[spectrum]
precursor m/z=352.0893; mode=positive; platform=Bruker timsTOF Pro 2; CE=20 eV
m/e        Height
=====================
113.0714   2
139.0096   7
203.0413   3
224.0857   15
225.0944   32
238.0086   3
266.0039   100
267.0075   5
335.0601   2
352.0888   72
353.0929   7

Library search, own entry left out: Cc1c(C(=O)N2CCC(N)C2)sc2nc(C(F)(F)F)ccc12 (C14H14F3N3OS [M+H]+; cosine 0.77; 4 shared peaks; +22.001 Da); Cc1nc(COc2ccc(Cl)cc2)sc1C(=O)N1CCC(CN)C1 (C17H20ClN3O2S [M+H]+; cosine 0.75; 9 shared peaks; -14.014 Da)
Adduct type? [M+H]+
So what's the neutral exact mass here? 351.0808
Formula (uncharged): C16H18ClN3O2S
MS2 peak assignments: 266.0039 C12H9ClNO2S+; 224.0857 C10H14N3OS+
Proposed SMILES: c1(COc2ccc(Cl)cc2)nc(C)c(C(=O)N2CCC(N)C2)s1
